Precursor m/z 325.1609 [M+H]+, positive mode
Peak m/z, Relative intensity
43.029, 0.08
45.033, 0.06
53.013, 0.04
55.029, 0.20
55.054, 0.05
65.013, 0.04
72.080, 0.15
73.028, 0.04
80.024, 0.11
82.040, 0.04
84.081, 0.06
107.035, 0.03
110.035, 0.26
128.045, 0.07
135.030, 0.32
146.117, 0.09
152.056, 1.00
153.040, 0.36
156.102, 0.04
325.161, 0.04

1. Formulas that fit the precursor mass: C16H24F4S (+0.4 ppm), C11H22F2N6OS (-2.4 ppm), C13H20N6O4 (-3.0 ppm); 19 CHNOPSFCl formulas within 5 ppm
2. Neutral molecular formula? C13H20N6O4
3. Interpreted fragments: 152.056 C5H6N5O+, 135.030 C5H3N4O+, 72.080 C4H10N+
4. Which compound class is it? Carboxylic acids and derivatives / Amino acids, peptides, and analogues
5. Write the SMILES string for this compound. c12ncn(COCCOC(=O)C(N)C(C)C)c1[nH]c(N)nc2=O
6. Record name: Valacyclovir
7. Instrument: Orbitrap ID-X, MSn scans merged into one pseudo-MS2
8. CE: NCE 20/30/40/60 merged
